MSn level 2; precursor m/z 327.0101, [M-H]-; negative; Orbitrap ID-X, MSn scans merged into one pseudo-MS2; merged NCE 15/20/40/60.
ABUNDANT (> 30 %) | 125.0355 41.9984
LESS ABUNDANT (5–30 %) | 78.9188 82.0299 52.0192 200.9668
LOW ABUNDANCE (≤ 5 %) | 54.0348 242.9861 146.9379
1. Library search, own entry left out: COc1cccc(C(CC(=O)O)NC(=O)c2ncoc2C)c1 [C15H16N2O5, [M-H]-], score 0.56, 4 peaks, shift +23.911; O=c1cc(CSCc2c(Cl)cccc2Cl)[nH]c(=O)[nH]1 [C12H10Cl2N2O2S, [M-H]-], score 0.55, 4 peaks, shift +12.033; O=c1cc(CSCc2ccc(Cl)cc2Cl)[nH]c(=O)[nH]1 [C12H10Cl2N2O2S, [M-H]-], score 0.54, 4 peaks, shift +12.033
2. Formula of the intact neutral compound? C11H13BrN4O3
3. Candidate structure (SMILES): Cn1cc(Br)cc(NC(=O)NC2(C(N)=O)CC2)c1=O
4. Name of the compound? 1-{[(5-bromo-1-methyl-2-oxo-1,2-dihydropyridin-3-yl)carbamoyl]amino}cyclopropane-1-carboxamide
